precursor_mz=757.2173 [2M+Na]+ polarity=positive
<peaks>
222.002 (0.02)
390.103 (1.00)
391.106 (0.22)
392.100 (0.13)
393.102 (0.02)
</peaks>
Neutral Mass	367.1137
Formula	C15H21N5O2S2
Groups	amide; thioether; morpholine; thiophene
Smiles	CN(Cc1ccsc1)C(=O)CSc1nnc(N2CCOCC2)n1C
Instrument	Bruker timsTOF Pro 2
Collision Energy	20/40/60 eV combined
Ccs	264.1
